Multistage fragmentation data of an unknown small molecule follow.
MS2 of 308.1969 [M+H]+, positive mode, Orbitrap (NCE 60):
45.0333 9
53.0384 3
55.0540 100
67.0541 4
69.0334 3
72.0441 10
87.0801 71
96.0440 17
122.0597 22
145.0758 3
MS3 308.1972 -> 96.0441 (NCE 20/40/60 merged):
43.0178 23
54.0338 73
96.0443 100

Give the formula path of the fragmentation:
C16H26N3O3+ -(C11H20N2O2)-> C5H6NO+
FORMULA	C16H25N3O3
SMILES	O(C)CC(C)(C)C(=O)N1CCCC(c2noc(C3CC3)n2)C1
